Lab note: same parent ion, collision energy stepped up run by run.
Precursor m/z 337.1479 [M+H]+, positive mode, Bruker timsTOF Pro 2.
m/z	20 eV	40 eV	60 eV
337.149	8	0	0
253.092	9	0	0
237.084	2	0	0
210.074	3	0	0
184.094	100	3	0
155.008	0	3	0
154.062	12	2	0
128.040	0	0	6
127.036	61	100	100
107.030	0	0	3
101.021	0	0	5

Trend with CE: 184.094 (C10H12F2N+) dominant early, 127.036 (C7H5F2+) dominant late.
{"formula": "C16H18F2N4O2", "smiles": "Cc1noc(CCNC(=O)N(Cc2c(F)cccc2F)C2CC2)n1", "name": "1-cyclopropyl-1-[(2,6-difluorophenyl)methyl]-3-[2-(3-methyl-1,2,4-oxadiazol-5-yl)ethyl]urea"}
